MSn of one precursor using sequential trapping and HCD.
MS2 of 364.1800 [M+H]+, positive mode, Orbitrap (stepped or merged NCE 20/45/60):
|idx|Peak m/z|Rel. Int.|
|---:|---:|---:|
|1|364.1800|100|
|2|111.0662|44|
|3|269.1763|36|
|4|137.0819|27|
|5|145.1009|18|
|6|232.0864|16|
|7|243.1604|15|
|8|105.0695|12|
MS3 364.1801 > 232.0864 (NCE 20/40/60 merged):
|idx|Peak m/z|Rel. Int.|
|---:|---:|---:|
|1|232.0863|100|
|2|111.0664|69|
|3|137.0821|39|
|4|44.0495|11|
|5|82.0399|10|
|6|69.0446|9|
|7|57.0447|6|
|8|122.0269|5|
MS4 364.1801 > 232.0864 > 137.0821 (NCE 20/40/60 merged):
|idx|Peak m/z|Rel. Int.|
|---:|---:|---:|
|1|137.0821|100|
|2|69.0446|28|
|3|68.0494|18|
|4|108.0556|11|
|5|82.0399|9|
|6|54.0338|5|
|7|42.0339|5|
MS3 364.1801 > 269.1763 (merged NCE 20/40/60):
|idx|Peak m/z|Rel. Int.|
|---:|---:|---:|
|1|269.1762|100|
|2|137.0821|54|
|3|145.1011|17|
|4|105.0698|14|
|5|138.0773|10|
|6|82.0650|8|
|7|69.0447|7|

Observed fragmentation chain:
C17H26N5O2S+ -(C10H12)-> C7H14N5O2S+ -(CH5NO2S)-> C6H9N4+
C17H26N5O2S+ -(CH5NO2S)-> C16H21N4+
Q: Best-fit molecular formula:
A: C17H25N5O2S
Q: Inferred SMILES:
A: Cc1ccc(C2CCN(c3nnc(C(C)NS(C)(=O)=O)n3C)C2)cc1
